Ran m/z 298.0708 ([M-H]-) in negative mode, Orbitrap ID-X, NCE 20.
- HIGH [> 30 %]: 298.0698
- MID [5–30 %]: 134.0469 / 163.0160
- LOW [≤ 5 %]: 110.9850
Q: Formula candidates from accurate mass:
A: C11H13F4NO4 (0.0 ppm), C10H14N5O4P (-0.9 ppm), C10H18ClNO7 (+3.0 ppm), C14H15F2NO2S (-3.6 ppm), C16H13NO5 (-4.3 ppm); 23 CHNOPSFCl formulas within 5 ppm
Q: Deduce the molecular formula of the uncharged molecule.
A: C10H14N5O4P
Q: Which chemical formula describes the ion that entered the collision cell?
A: C10H13N5O4P-
Q: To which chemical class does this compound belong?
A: Organoheterocyclic compounds > Imidazopyrimidines > Purines and purine derivatives
Q: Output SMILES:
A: Nc1ncc2ncn(CC3(OCP(=O)(O)O)CC3)c2n1
Q: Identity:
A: Besifovir
